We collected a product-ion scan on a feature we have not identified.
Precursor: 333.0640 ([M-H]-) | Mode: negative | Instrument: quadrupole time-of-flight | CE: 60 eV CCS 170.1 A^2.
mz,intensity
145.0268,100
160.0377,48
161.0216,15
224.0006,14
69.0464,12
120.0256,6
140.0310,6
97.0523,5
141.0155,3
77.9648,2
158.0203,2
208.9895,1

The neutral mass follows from [M-H]- as 333.0640 + 1.0073 = 334.0713 Da.
Formula: C12H13F3N4O2S, +0.4 ppm, RDBE 7 (one of 98 candidates at 10 ppm).
Given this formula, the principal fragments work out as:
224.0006 C7H5F3NO2S-, loss of C5H7N3
145.0268 C7H4F3-, loss of C5H8N4O2S
97.0523 C3H5N4-, loss of C9H7F3O2S
ID: CCn1cnnc1CNS(=O)(=O)c1ccc(C(F)(F)F)cc1  FORMULA: C12H13F3N4O2S
